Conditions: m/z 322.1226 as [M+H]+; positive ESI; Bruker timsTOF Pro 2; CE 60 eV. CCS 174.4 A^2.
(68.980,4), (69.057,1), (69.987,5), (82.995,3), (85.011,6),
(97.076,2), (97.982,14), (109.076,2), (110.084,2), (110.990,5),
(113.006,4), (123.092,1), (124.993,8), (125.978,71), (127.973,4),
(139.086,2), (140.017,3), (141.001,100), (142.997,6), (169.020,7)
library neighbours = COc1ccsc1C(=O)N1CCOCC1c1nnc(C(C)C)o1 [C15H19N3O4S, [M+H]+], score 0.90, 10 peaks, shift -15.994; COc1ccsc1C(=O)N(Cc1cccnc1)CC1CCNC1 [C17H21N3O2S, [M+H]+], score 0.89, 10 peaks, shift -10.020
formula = C15H19N3O3S
fragments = 169.020 C7H7NO2S+; 141.001 C6H5O2S+; 124.993 C5H3NOS+; 113.006 C5H5OS+; 110.990 C5H3OS+; 85.011 C4H5S+; 69.987 C3H2S+; 68.980 C3HS+
smiles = COc1ccsc1C(=O)N1CCOCC1c1c(C)n[nH]c1C
